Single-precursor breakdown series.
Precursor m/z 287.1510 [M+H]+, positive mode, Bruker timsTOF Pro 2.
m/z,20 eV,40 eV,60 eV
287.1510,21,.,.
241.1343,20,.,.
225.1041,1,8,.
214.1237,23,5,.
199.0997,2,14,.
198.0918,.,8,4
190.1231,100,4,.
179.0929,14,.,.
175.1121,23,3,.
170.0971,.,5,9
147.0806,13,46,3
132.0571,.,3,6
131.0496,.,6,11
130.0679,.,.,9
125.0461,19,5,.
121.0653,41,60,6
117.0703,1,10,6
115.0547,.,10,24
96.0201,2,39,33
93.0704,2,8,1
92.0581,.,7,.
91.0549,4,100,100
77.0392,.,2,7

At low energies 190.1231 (C12H16NO+) dominates the spectrum; 91.0549 (C7H7+) does so at high energies.
FRAGMENTS	199.0997 C11H11N4+; 190.1231 C12H16NO+; 179.0929 C8H11N4O+; 175.1121 C12H15O+; 147.0806 C10H11O+; 131.0496 C9H7O+; 125.0461 C4H5N4O+; 121.0653 C8H9O+
FORMULA	C15H18N4O2
SMILES	COc1ccccc1CC1CCCN1C(=O)c1c[nH]nn1
